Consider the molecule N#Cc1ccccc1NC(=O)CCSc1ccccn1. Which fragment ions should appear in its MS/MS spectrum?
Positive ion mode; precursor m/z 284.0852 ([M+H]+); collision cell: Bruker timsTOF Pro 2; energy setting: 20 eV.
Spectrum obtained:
| m/z | rel. int. | ion |
|---|---|---|
| 112.0225 | 100 | C5H6NS+ |
| 155.0612 | 3 | C10H7N2+ |
| 166.0330 | 15 | C8H8NOS+ |
| 173.0719 | 73 | C10H9N2O+ |
| 284.0856 | 4 | C15H14N3OS+ |
